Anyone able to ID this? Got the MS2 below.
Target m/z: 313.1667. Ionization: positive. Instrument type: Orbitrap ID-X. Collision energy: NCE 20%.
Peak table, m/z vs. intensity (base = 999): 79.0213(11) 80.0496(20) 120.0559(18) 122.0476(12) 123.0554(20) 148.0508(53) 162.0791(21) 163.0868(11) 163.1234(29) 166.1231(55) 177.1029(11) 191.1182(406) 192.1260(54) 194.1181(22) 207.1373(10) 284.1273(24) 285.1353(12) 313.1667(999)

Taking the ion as [M+H]+, the neutral mass is 313.1667 - 1.0073 = 312.1594 Da.
Formula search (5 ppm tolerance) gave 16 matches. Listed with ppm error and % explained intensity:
C14H21FN4O3 -1.1 ppm, 94%
C8H22FN8O2P +2.2 ppm, 87%
C17H20N4O2 +2.6 ppm, 99%
C15H25N2O3P -2.7 ppm, 84%
C16H25ClN2O2 -3.3 ppm, 84%
Chosen: C17H20N4O2. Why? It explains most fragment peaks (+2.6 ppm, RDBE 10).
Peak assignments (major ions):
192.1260 C11H16N2O+, loss of C6H5N2O
191.1182 C11H15N2O+, loss of C6H6N2O
166.1231 C10H16NO+, loss of C7H5N3O
148.0508 C7H6N3O+, loss of C10H15NO
This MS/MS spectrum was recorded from CCN(CC)c1ccc(C=NNC(=O)c2ccncc2)c(O)c1, which has the formula C17H20N4O2.
